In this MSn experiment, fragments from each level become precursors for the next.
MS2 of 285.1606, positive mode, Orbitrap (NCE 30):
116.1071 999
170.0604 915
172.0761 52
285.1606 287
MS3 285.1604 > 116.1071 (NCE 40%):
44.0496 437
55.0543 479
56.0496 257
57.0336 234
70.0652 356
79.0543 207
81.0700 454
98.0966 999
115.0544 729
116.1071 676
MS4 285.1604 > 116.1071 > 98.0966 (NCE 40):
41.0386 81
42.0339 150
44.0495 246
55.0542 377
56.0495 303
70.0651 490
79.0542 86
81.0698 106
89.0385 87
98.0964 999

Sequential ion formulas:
C17H21N2O2+ -(C11H7NO)-> C6H14NO+ -(H2O)-> C6H12N+
{"adduct": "[M+H]+", "formula": "C17H20N2O2", "smiles": "Cc1c(C(=O)N2CCCCC2CO)cnc2ccccc12"}
